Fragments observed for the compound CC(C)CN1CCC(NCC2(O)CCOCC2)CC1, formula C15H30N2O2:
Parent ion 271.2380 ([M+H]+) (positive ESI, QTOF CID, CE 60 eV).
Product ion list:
84.081 (999, C5H10N+), 110.097 (637, C7H12N+), 140.144 (350, C9H18N+), 98.096 (277, C6H12N+), 82.065 (131, C5H8N+), 86.096 (126, C5H12N+), 70.066 (107, C4H8N+), 125.119 (99, C8H15N+), 124.111 (78, C8H14N+), 108.083 (59, C7H10N+), 72.080 (53, C4H10N+), 96.080 (40, C6H10N+), 138.129 (31, C9H16N+), 69.069 (25, C5H9+), 91.055 (24), 67.057 (23), 69.060 (22), 68.049 (22, C4H6N+), 79.056 (20, C6H7+)
CCS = 164.2
